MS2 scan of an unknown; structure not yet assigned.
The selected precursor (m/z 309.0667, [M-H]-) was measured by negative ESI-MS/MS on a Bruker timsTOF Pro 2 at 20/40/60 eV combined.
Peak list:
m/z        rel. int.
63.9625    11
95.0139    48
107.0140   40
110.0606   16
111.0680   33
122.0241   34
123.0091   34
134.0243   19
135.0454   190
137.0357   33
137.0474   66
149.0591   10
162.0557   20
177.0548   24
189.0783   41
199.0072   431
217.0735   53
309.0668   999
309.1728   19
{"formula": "C12H14N4O4S", "smiles": "CCc1n[nH]c(NS(=O)(=O)c2ccc3c(c2)OCCO3)n1"}
